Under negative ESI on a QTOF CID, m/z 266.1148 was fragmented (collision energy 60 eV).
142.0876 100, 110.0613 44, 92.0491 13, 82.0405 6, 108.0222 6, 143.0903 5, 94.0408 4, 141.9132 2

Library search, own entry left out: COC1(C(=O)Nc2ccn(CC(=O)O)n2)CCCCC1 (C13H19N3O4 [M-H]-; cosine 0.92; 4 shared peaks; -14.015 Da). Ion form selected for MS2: [M-H]-. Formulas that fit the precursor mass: C12H17N3O4 (+0.6 ppm), C10H22NO5P (-5.6 ppm), C11H22ClNO4 (-6.2 ppm); 16 CHNOPSFCl formulas within 10 ppm. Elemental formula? C12H17N3O4. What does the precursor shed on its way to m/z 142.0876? C5H4N2O2. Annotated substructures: carboxylic acid; amide; methoxy; pyrazole. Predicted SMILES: COC(C(=O)Nc1ccn(CC(=O)O)n1)C1CCC1.
